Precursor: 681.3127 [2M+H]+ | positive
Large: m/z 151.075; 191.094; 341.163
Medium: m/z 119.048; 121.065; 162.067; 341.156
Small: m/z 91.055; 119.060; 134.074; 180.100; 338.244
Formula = C18H20N4O3
Fragments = 191.094 C9H11N4O+; 162.067 C8H8N3O+; 151.075 C9H11O2+; 121.065 C8H9O+; 119.048 C8H7O+; 91.055 C7H7+
Smiles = O(C)c1ccccc1C(CO)NCc1nc(-c2cc(C)ccn2)no1
Instrument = Bruker timsTOF Pro 2
Collision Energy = stepped 20/40/60 eV
Ccs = 255.8
